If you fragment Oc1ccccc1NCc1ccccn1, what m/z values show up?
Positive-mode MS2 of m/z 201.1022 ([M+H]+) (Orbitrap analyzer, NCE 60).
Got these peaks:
110.0598 16 C6H8NO+
109.0519 100 C6H7NO+
108.0441 2 C6H6NO+
94.0649 4 C6H8N+
93.0570 56 C6H7N+
92.0492 8 C6H6N+
81.0570 3 C5H7N+
80.0492 13 C5H6N+
66.0462 2 C5H6+
65.0383 11 C5H5+
